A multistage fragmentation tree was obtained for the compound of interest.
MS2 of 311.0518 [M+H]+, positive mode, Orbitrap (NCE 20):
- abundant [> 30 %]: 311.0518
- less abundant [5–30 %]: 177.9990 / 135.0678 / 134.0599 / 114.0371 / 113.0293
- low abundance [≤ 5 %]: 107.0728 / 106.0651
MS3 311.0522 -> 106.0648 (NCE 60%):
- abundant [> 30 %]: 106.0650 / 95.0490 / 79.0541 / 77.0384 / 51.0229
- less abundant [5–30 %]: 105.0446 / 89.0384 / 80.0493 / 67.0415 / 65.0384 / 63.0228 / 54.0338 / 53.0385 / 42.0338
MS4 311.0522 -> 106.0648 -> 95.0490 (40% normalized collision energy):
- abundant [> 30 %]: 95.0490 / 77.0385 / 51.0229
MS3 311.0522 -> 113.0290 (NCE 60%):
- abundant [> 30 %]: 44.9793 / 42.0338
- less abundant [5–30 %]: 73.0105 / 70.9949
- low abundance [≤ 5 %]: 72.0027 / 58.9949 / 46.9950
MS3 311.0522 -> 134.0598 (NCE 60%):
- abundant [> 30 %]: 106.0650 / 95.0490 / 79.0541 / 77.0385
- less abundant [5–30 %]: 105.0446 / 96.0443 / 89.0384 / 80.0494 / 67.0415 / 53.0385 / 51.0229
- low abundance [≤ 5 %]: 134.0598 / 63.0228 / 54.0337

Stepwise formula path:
C13H15N2O3S2+ -(C6H7NO3S2)-> C7H8N+
C13H15N2O3S2+ -(C8H8NO3S)-> C5H7NS+
C13H15N2O3S2+ -(C5H7NO2S2)-> C8H8NO+
What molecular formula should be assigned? C13H14N2O3S2
SMILES: Cc1nc(C)c(S(=O)(=O)Nc2ccc3c(c2)COC3)s1
Compound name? N-(1,3-dihydro-2-benzofuran-5-yl)-2,4-dimethyl-1,3-thiazole-5-sulfonamide
